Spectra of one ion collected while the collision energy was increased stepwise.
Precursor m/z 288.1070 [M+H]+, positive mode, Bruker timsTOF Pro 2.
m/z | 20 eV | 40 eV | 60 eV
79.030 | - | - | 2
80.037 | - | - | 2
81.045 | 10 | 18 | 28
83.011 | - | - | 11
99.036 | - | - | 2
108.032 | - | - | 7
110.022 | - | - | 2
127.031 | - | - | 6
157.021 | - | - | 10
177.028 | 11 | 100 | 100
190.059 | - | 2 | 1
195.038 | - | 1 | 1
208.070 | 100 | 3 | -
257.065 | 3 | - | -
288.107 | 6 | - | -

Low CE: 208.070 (C7H9F3N3O+) most intense. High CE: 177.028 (C6H4F3N2O+) most intense.
{"fragments": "208.070 C7H9F3N3O+, 177.028 C6H4F3N2O+, 83.011 C2H2F3+, 81.045 C4H5N2+", "formula": "C11H12F3N5O", "smiles": "CN(Cc1cc[nH]n1)C(=O)c1ccn(CC(F)(F)F)n1", "name": "N-methyl-N-[(1H-pyrazol-3-yl)methyl]-1-(2,2,2-trifluoroethyl)-1H-pyrazole-3-carboxamide"}
